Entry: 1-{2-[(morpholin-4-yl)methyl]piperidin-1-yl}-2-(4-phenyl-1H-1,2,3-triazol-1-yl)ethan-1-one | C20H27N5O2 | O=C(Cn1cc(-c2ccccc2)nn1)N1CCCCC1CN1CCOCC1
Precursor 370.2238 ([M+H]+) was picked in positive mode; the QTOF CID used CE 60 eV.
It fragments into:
82.0654 : 665 C5H8N+
84.0814 : 182 C5H10N+
86.0604 : 41 C4H8NO+
91.0546 : 58 C7H7+
96.0813 : 264 C6H10N+
97.0889 : 458 C6H11N+
98.0974 : 124 C6H12N+
100.0761 : 999 C5H10NO+
103.0548 : 49
111.1047 : 50 C7H13N+
126.0918 : 845 C7H12NO+
130.0660 : 82
138.0918 : 121 C8H12NO+
139.0991 : 124 C6H11N4+
140.1084 : 35 C8H14NO+
225.1605 : 118 C12H21N2O2+
Collision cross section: 189.6
